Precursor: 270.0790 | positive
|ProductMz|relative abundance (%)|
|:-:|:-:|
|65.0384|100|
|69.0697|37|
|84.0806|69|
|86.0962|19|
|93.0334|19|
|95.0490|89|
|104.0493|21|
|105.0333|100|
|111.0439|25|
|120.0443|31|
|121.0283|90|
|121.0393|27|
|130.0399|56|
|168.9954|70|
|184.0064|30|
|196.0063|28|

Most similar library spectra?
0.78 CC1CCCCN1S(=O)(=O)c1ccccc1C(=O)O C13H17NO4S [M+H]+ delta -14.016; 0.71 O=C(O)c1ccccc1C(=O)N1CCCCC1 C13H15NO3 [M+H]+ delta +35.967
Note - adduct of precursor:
[M+H]+
Neutral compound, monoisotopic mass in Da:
269.0722
Candidate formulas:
C15H12ClN3 (-0.9 ppm), C12H15NO4S (-1.7 ppm), C10H9F2N5O2 (-2.6 ppm), C13H16FNS2 (+3.4 ppm); 9 CHNOPSFCl formulas within 5 ppm
Elemental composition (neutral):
C12H15NO4S
Ion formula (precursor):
C12H16NO4S+
Structurally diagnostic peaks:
105.0333 = benzoyl; 84.0806 = tetrahydropyridinium (piperidine type)
Anyone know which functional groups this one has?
carboxylic acid; sulfonamide; benzene ring; piperidine
Compound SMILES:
O=C(O)c1ccccc1S(=O)(=O)N1CCCCC1
MS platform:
Orbitrap ID-X
CE:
NCE 60
